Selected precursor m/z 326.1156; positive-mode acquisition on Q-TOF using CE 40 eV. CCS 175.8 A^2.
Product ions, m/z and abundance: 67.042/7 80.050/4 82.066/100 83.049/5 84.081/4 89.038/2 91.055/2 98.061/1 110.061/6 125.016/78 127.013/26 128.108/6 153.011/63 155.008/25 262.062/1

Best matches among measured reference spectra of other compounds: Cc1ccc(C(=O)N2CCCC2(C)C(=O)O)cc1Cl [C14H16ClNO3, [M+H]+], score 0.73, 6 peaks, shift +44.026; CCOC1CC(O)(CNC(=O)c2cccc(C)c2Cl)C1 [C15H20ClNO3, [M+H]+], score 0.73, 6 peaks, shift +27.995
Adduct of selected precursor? [M+H]+
Candidate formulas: C16H20ClNO4 (+0.7 ppm), C15H15N7S (-8.1 ppm), C9H14F3N7O3 (-8.3 ppm); 56 CHNOPSFCl formulas within 10 ppm
What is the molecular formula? C16H20ClNO4
Write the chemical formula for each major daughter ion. 153.011 C8H6ClO+; 125.016 C7H6Cl+; 110.061 C6H8NO+; 82.066 C5H8N+; 67.042 C4H5N+
Calc. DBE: 7
Anyone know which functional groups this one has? amide; alcohol; benzene ring; aryl chloride
Output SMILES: CCOC1CC(O)(CNC(=O)C2COc3ccc(Cl)cc32)C1
